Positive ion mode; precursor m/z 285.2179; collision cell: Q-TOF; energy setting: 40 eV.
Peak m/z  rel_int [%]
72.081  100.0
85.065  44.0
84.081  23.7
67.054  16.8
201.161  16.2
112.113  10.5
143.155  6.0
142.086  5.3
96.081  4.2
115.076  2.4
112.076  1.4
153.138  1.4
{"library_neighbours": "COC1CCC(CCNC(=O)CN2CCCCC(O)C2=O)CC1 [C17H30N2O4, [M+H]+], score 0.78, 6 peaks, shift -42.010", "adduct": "[M+H]+", "formula": "C15H28N2O3", "fragments": "85.065 C5H9O+, 84.081 C5H10N+, 72.081 C4H10N+", "smiles": "CCN(C)CC1CCN(C(=O)COCC2CCCO2)C1"}
